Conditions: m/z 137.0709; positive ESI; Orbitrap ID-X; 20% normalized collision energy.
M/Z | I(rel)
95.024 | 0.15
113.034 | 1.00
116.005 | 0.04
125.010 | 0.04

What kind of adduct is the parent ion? [M+H-H2O]+. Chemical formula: C7H10N2O2.
